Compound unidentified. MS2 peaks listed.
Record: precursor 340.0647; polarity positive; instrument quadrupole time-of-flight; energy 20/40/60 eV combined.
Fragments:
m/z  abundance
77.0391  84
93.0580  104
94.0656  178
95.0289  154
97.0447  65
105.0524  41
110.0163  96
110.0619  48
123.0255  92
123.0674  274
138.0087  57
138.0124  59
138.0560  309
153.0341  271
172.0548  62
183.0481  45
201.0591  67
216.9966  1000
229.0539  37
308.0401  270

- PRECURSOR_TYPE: [M+H]+
- Based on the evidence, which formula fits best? C15H14FNO5S
- Present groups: ester, methoxy, aniline nitrogen, sulfonamide, benzene ring, aryl fluoride
- Can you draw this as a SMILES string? COC(=O)c1ccc(F)cc1S(=O)(=O)Nc1cccc(OC)c1
